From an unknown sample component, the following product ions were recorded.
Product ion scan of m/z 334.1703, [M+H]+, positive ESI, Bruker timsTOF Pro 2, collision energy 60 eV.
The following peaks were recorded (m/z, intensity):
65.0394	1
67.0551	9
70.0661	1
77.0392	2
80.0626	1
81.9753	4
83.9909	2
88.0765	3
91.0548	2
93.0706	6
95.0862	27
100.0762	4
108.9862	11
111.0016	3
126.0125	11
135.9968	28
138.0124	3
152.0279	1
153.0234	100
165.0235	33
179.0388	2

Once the [M+H]+ adduct is accounted for, M = 334.1703 - 1.0073 = 333.1630 Da.
Formula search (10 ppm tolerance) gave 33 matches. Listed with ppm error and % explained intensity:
C16H23N5OS +2.1 ppm, 100%
C15H25ClFN3O2 +3.3 ppm, 97%
C14H25FN3O3P +3.8 ppm, 97%
Rather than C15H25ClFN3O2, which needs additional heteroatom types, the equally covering C16H23N5OS is selected (+2.1 ppm, RDBE 8).
My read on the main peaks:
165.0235 C6H5N4S+, loss of C10H19NO
153.0234 C5H5N4S+, loss of C11H19NO
135.9968 C5H2N3S+, loss of C11H22N2O
95.0862 C7H11+, loss of C9H13N5OS
67.0551 C5H7+, loss of C11H17N5OS
Possible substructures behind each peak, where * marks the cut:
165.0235 *CNc1ncnc2scnc12
153.0234 *Nc1ncnc2scnc12
135.9968 *c1ncnc2scnc12
95.0862 *CC1CCCCC1*
We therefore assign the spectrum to c1nc(NCC2CCCCC2N2CCOCC2)c2ncsc2n1, a compound of formula C16H23N5OS.
